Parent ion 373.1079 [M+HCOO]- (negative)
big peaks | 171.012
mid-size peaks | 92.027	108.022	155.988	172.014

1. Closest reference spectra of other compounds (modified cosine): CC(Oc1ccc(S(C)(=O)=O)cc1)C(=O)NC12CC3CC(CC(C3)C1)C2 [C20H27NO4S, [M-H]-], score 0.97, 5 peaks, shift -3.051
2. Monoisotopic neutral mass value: 328.1093
3. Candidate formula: C14H20N2O5S
4. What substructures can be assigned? sulfone, urea, benzene ring, morpholine
5. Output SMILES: CS(=O)(=O)c1ccc(OCCNC(=O)N2CCOCC2)cc1
6. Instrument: Bruker timsTOF Pro 2
7. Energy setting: 20/40/60 eV combined
8. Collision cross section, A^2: 187.2
